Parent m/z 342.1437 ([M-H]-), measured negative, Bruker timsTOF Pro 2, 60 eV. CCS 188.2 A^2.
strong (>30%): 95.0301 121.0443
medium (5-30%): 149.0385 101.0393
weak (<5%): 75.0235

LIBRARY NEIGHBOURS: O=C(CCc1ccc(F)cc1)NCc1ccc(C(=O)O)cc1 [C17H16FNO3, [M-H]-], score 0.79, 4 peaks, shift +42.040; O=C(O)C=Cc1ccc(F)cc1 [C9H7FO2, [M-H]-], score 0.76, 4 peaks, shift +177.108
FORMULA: C16H20F3N3O2
SMILES: O=C(NCC(Cc1ccc(F)cc1)C(N)=O)N1CCC(F)(F)CC1
NAME: 3-[(4,4-difluoropiperidine-1-carbonyl)amino]-2-[(4-fluorophenyl)methyl]propanamide
